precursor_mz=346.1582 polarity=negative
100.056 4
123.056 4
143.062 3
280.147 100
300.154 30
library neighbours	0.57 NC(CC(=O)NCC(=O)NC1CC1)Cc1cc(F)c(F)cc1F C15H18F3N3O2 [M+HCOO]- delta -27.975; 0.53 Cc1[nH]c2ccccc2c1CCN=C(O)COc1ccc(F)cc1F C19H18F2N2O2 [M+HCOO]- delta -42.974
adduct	[M+HCOO]-
neutral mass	301.1602
formula	C14H21F2N3O2
precursor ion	C15H22F2N3O4-
name	(2S)-N-[(3,5-diethyl-1,2-oxazol-4-yl)methyl]-2-(difluoromethyl)pyrrolidine-1-carboxamide
smiles	CCc1noc(CC)c1CNC(=O)N1CCCC1C(F)F
instrument	Bruker timsTOF Pro 2
collision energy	20 eV
ccs	179.8
